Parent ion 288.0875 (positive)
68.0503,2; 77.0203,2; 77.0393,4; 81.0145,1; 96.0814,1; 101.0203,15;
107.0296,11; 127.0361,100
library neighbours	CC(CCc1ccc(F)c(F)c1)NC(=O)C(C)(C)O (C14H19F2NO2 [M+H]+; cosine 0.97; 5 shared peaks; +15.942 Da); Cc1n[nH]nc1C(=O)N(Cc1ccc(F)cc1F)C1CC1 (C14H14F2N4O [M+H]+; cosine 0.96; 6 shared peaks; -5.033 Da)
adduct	[M+H]+
formula	C13H15F2NO2S
fragments	127.0361 C7H5F2+; 107.0296 C7H4F+
groups	sulfonamide; benzene ring; piperidine; pyrrolidine; aryl fluoride
smiles	O=S(=O)(Cc1c(F)cccc1F)N1CC2CCC1C2
instrument	Bruker timsTOF Pro 2
collision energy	60 eV
